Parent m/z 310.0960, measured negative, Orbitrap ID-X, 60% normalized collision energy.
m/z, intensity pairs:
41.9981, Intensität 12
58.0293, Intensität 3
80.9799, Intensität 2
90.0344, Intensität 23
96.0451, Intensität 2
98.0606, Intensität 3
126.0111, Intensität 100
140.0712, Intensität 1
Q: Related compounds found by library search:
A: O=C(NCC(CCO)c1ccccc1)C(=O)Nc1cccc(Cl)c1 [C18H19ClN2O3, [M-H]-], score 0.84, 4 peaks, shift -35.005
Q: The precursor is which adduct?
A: [M-H]-
Q: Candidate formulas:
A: C14H18ClN3O3 (-1.3 ppm), C11H21NO7S (-1.9 ppm), C14H21Cl2F2N (+4.4 ppm), C15H13N5O3 (+4.6 ppm); 19 CHNOPSFCl formulas within 5 ppm
Q: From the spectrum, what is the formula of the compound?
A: C14H18ClN3O3
Q: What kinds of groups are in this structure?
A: amide, alcohol, tertiary amine, benzene ring, piperidine, aryl chloride
Q: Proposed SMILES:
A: NC(=O)C1(O)CCCN(CC(=O)Nc2ccccc2Cl)C1
